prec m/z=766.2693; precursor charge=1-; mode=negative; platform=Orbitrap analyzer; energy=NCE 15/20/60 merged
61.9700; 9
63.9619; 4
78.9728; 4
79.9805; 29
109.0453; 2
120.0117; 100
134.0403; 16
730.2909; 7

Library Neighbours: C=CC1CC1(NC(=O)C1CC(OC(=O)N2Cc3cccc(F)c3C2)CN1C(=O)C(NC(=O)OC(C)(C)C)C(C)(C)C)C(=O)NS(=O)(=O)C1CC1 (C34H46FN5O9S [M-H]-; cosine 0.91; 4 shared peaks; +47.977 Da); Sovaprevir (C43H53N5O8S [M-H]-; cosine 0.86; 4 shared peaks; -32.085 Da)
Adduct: [M+Cl]-
Formula: C35H46FN5O9S
Name: Danoprevir
Smiles: CC(C)(C)OC(=O)NC1CCCCCC=CC2CC2(C(=O)NS(=O)(=O)C2CC2)NC(=O)C2CC(OC(=O)N3Cc4cccc(F)c4C3)CN2C1=O
